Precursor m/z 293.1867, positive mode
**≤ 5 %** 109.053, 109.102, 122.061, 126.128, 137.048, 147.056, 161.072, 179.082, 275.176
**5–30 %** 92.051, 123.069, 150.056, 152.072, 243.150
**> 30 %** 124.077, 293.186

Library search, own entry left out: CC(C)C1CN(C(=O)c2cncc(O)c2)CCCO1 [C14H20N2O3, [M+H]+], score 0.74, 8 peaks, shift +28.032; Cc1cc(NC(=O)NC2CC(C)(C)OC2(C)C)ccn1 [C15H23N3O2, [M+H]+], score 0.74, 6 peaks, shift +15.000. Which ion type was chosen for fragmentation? [M+H]+. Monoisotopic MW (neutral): 292.1787. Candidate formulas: C16H24N2O3 (+2.5 ppm), C15H29ClO3 (-3.8 ppm), C16H24F4 (-6.8 ppm); 14 CHNOPSFCl formulas within 10 ppm. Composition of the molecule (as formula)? C16H24N2O3. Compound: 1-(2-methoxy-6-methylpyridine-4-carbonyl)-6,6-dimethylazepan-4-ol. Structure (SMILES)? COc1cc(C(=O)N2CCC(O)CC(C)(C)C2)cc(C)n1. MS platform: Bruker timsTOF Pro 2. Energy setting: 40 eV. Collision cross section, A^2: 172.7.
